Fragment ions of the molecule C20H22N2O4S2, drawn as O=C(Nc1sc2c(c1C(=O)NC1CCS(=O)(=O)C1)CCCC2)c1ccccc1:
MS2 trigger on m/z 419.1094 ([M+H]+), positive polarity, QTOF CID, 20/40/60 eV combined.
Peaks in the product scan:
LARGE (> 30 %):
105.034 [C7H5O+] / 284.075 [C16H14NO2S+]
MEDIUM (5–30 %):
77.039 [C6H5+]
